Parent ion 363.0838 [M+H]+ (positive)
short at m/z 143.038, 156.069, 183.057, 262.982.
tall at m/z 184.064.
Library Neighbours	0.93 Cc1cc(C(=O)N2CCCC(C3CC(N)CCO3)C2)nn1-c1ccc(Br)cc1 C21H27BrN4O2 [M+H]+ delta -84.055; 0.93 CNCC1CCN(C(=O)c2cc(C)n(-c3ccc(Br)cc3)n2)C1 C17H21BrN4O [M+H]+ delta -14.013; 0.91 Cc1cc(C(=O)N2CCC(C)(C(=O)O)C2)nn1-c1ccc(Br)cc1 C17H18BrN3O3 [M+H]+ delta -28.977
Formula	C16H19BrN4O
Fragments	262.982 C11H8BrN2O+, 184.064 C11H8N2O+, 183.057 C11H7N2O+
Smiles	Cc1cc(C(=O)N2CCC(CN)C2)nn1-c1ccc(Br)cc1
Instrument	Bruker timsTOF Pro 2
Collision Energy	40 eV
Ccs	177.0
